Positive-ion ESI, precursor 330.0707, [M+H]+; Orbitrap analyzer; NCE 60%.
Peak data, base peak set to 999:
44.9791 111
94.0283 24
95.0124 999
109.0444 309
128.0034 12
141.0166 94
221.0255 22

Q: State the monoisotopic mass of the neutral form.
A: 329.0634
Q: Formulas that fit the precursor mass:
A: C16H12FN3O2S (0.0 ppm), C15H14ClF2NO3 (+1.2 ppm), C7H12F5N3O6 (-3.7 ppm); 39 CHNOPSFCl formulas within 5 ppm
Q: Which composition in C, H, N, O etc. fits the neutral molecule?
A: C16H12FN3O2S
Q: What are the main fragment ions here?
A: 109.0444 C7H6F+, 95.0124 C5H3O2+, 44.9791 CHS+
Q: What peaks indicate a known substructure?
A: 109.0444 = fluorobenzyl
Q: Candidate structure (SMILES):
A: O=C(Nc1ccc(SCc2ccccc2F)nn1)c1ccco1
